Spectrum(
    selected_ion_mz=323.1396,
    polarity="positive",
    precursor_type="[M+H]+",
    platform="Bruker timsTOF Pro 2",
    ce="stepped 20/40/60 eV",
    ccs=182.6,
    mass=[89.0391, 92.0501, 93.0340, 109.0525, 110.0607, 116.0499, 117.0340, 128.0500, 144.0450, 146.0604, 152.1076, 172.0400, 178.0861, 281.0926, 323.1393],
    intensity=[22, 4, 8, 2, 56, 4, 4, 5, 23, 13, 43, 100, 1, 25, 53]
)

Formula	C19H18N2O3
Groups	amide; benzene ring; pyridine
Name	1-oxo-N-(3-propoxyphenyl)-1,2-dihydroisoquinoline-4-carboxamide
Smiles	CCCOc1cccc(NC(=O)c2c[nH]c(=O)c3ccccc23)c1
